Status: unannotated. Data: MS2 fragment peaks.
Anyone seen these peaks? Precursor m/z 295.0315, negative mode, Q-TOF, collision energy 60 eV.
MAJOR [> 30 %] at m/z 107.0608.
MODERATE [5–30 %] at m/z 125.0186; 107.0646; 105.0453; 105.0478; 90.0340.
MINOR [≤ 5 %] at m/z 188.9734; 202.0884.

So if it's [M-H]-, the molecule itself is 295.0315 + 1.0073 = 296.0388 Da.
Elemental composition C13H13ClN2O2S (+0.5 ppm, RDBE 8), picked from 70 formulas within 10 ppm.
Peak-by-peak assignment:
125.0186 C5H5N2S-, loss of C8H7ClO2
107.0608 C6H7N2-, loss of C7H5ClO2S
105.0453 C6H5N2-, loss of C7H7ClO2S
90.0340 C6H4N-, loss of C7H8ClNO2S
Parts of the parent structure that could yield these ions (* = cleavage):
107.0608 *Nc1ncccc1C
105.0453 *Nc1ncccc1C
90.0340 *c1ncccc1C
The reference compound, Cc1cc(S(=O)(=O)Nc2ncccc2C)ccc1Cl, has the formula C13H13ClN2O2S.
